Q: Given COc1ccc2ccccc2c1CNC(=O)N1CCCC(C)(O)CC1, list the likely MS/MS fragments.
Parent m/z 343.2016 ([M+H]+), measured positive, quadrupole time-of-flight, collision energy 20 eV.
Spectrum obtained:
# m/z	相対強度
112.1125	51.7
138.0918	15.4
141.0702	2.2
156.1025	100.0
167.1183	36.9
171.0809	69.6
185.1290	22.1
325.1919	2.2
343.2028	5.8
